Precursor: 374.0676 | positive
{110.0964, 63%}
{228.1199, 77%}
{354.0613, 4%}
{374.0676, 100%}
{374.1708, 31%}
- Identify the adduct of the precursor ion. [M+H]+
- Neutral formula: C15H18BrF2N3O
- Parent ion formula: C15H19BrF2N3O+
- Which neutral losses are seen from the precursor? FH (hydrogen fluoride) to 354.0613
- Elucidated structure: C12CCC(CC(n3cc(Br)cn3)C1)N2C(=O)C1CC(F)(F)C1
- Instrument: Orbitrap ID-X
- CE: NCE 20
